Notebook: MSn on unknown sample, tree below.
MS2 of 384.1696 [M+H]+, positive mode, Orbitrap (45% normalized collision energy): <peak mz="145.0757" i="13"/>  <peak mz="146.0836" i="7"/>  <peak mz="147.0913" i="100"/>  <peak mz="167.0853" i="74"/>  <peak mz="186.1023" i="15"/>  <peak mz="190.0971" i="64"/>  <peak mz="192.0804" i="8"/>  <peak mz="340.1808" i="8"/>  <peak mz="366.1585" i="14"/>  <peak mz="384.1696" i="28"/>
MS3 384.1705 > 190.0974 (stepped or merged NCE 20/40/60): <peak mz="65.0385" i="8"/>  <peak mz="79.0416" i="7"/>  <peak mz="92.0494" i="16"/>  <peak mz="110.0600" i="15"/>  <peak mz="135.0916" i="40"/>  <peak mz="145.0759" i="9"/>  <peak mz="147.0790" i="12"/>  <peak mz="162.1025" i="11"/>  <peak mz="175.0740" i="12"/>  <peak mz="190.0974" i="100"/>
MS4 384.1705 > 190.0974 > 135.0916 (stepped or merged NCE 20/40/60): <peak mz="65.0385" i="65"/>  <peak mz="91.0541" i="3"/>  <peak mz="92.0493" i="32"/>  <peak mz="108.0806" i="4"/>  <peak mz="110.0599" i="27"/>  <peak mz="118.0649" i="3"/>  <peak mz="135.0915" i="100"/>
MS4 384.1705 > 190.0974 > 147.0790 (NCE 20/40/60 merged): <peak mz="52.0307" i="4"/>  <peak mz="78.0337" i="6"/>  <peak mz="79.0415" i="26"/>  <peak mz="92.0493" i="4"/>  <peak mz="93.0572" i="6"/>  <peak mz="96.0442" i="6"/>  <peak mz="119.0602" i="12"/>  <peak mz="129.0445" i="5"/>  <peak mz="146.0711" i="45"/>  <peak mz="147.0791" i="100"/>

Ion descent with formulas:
C24H22N3O2+ -(C14H10O)-> C10H12N3O+ -(C2HNO)-> C8H11N2+
C24H22N3O2+ -(C14H10O)-> C10H12N3O+ -(C2H3O)-> C8H9N3+
Formula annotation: C24H21N3O2. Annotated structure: Cc1nc2cccc(C)n2c(=O)c1NC(=O)Cc1ccc(-c2ccccc2)cc1.
